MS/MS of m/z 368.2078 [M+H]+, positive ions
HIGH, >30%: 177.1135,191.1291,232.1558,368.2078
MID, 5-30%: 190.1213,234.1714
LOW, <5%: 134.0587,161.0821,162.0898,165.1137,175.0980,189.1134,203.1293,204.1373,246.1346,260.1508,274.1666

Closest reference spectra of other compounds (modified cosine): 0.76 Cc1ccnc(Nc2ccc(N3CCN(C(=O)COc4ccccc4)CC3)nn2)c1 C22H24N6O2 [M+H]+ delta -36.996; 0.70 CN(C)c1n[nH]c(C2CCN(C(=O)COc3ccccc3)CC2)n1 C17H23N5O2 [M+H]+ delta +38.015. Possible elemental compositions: C20H25N5O2 (-0.8 ppm), C15H25F4N5O (+2.7 ppm), C13H30FN7S2 (+4.7 ppm); 17 CHNOPSFCl formulas within 5 ppm. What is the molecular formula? C20H25N5O2. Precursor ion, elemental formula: C20H26N5O2+. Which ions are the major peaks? 234.1714 C12H20N5+, 232.1558 C12H18N5+, 191.1291 C10H15N4+, 190.1213 C10H14N4+, 177.1135 C9H13N4+. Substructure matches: amide; benzene ring; piperazine. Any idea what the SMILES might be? c1ccccc1OCC(=O)N1CCN(C2=CC3=NC(CC)CN3C=N2)CC1. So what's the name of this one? 1-(4-{2-ETHYL-2H,3H-IMIDAZO[1,2-C]PYRIMIDIN-7-YL}PIPERAZIN-1-YL)-2-PHENOXYETHAN-1-ONE. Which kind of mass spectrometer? Orbitrap ID-X. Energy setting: NCE 45%.
